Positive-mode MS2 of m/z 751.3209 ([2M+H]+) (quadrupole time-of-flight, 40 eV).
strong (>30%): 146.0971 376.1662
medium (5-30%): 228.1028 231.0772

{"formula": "C22H21N3O3", "fragments": "376.1662 C22H22N3O3+; 231.0772 C12H11N2O3+; 228.1028 C14H14NO2+; 146.0971 C10H12N+", "groups": "amide, lactam, benzene ring", "name": "4-[1-(2,3-dihydro-1H-inden-5-yl)-5-oxopyrrolidine-3-carbonyl]-1,2,3,4-tetrahydroquinoxalin-2-one", "smiles": "O=C1CN(C(=O)C2CC(=O)N(c3ccc4c(c3)CCC4)C2)c2ccccc2N1"}
